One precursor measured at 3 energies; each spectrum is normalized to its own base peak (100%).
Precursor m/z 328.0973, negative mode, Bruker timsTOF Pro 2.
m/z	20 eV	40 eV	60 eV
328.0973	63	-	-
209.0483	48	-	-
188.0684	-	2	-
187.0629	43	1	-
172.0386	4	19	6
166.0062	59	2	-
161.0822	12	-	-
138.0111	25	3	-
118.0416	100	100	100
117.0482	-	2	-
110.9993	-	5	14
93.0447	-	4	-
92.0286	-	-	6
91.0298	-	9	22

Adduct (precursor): [M-H]-. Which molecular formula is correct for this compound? C16H16ClN5O. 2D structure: CC(NC(=O)NCc1ccc(Cl)cc1)c1nnc2ccccn12.
